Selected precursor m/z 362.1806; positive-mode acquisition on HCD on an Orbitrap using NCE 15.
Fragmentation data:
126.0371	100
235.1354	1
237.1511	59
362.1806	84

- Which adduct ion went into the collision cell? [M+H]+
- What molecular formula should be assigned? C18H24FN5S
- Deduced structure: CCc1ncnc(N2CC3CN(Cc4sc(C)nc4C)CC3C2)c1F
